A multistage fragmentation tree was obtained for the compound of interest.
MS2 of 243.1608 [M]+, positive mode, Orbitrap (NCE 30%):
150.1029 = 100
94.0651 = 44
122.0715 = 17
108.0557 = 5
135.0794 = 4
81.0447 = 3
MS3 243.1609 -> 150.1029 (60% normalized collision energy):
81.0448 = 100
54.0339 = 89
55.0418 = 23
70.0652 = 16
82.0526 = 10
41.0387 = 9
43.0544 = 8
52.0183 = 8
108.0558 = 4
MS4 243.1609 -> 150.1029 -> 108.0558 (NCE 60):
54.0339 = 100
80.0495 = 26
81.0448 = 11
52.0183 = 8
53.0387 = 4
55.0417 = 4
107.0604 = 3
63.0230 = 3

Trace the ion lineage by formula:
C14H19N4+ -(C6H7N)-> C8H12N3+ -(C3H6)-> C5H6N3+
Formula: C14H19N4+
Name: amprolium
Smiles: CCCc1ncc(C[n+]2ccccc2C)c(N)n1
